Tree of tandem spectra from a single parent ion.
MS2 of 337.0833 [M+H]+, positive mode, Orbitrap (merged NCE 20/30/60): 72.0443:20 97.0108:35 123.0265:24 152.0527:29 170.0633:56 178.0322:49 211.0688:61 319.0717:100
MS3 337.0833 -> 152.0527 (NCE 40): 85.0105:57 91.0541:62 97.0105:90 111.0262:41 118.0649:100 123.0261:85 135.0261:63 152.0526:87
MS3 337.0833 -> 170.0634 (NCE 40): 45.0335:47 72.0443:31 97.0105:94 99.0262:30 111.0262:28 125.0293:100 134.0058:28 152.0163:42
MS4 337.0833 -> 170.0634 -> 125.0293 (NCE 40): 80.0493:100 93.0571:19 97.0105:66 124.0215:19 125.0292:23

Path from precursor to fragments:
C13H16F3N2O3S+ -(C5H6F3NO3)-> C8H10NS+
C13H16F3N2O3S+ -(C5H4F3NO2)-> C8H12NOS+ -(C2H5O)-> C6H7NS+
- Empirical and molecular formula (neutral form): C13H15F3N2O3S
- Give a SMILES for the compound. O=C(CC(=O)N1CCOC(c2cccs2)C1)NCC(F)(F)F
- Which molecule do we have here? 3-oxo-3-[2-(thiophen-2-yl)morpholin-4-yl]-N-(2,2,2-trifluoroethyl)propanamide
